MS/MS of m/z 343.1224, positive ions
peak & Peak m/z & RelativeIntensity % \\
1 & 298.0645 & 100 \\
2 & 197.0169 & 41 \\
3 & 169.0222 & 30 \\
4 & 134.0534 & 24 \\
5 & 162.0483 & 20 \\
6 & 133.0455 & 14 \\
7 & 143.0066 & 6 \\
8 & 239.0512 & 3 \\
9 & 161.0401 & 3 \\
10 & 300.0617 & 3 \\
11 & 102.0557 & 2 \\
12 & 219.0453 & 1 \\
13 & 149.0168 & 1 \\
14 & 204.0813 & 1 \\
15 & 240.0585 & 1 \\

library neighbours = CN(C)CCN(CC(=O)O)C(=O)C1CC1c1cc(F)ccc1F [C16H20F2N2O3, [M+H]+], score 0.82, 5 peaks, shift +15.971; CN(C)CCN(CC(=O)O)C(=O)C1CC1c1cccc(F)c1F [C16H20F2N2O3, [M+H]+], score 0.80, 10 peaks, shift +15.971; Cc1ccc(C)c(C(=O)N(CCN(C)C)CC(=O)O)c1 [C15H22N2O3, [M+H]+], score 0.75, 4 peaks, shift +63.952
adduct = [M+H]+
candidate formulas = C15H12F2N8 (-0.5 ppm), C16H20ClFN2O3 (+1.4 ppm), C11H23ClN4O4S (+6.6 ppm), C10H18F3N6O2P (-8.7 ppm), C20H20FO2P (-9.9 ppm); 75 CHNOPSFCl formulas within 10 ppm
formula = C16H20ClFN2O3
groups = carboxylic acid, amide, tertiary amine, benzene ring, aryl fluoride, aryl chloride
smiles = CN(C)CCN(CC(=O)O)C(=O)C1CC1c1c(F)cccc1Cl
instrument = Bruker timsTOF Pro 2
collision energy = 40 eV
ccs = 176.6
